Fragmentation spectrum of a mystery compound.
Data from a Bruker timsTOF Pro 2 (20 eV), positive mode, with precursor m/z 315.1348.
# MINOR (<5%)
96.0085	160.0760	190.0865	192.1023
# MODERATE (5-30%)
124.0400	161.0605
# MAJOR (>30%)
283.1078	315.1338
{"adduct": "[M+H]+", "formula": "C17H18N2O4", "smiles": "CCc1nocc1C(=O)N1CCc2c(cccc2C(=O)OC)C1"}
